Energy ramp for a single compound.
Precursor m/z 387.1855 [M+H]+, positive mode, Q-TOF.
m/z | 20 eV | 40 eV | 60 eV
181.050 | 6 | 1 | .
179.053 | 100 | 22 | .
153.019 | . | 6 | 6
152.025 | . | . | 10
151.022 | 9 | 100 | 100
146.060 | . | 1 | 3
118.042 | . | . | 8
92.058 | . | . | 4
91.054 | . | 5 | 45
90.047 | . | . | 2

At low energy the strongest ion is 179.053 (C10H11OS+), but at high energy 151.022 (C8H7OS+) outgrows it.
Formula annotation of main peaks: 179.053 C10H11OS+, 151.022 C8H7OS+, 91.054 C7H7+
Which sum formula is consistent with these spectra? C20H26N4O2S
2D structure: CCSCc1ccccc1C(=O)N1CC(C(N)=O)C(c2cnn(C)c2C)C1
